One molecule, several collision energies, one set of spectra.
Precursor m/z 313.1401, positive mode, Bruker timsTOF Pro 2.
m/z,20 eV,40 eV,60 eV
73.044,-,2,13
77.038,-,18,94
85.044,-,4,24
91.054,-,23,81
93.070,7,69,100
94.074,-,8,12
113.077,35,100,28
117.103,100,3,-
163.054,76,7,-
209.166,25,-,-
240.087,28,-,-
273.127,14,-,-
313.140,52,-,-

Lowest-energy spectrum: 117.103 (C5H13N2O+) on top. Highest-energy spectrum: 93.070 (C7H9+) on top.
- Which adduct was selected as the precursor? [M+H]+
- Elemental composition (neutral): C12H22F2N2O3S
- Identify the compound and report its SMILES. CCNC(=O)C(C)NS(=O)(=O)CC1CCCCC1(F)F
